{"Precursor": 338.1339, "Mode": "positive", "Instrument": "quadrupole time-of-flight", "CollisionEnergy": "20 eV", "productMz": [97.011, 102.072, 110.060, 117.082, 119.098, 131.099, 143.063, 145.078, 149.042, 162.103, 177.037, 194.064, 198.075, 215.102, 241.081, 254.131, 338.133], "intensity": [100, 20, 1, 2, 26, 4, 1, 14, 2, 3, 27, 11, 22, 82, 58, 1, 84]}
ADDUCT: [M+H]+
FORMULA: C16H20FN3O2S
GROUPS: tertiary amine; urea; pyrrolidine; furan; thiophene
SMILES: O=C(NCc1ccoc1)NCC1CC(F)CN1Cc1cccs1
NAME: 3-{[(2S,4S)-4-fluoro-1-[(thiophen-2-yl)methyl]pyrrolidin-2-yl]methyl}-1-[(furan-3-yl)methyl]urea
